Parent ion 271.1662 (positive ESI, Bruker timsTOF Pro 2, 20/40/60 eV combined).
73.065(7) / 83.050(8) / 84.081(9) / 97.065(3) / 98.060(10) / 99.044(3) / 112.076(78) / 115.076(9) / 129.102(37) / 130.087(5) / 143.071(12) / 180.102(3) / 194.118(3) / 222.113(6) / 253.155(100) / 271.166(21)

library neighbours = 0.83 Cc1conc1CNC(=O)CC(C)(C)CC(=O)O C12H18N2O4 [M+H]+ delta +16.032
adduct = [M+H]+
neutral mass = 270.1580
formula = C13H22N2O4
fragments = 253.155 C13H21N2O3+; 143.071 C7H11O3+; 129.102 C6H13N2O+; 112.076 C6H10NO+; 98.060 C5H8NO+
neutral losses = H2O (water) to 253.155
smiles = CN1CC(NC(=O)CC(C)(C)CC(=O)O)CCC1=O
